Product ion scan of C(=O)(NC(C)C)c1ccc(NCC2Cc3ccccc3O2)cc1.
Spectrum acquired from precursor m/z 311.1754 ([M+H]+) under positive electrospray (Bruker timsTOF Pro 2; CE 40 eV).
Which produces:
105.070 95
106.066 85
107.049 325
120.045 120
120.081 93
133.066 91
146.061 235
252.103 999
CCS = 183.8
